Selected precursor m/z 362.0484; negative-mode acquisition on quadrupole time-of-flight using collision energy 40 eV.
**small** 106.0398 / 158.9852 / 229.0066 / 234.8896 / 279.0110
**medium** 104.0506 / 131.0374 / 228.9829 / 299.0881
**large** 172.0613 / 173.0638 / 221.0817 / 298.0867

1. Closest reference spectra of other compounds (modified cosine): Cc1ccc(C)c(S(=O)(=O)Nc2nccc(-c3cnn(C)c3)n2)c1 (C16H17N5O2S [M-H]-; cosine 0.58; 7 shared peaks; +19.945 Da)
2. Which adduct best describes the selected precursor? [M-H]-
3. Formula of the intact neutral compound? C15H14ClN5O2S
4. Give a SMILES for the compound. c1cc(C)cc(Cl)c1S(=O)(=O)Nc1nccc(-c2cnn(C)c2)n1
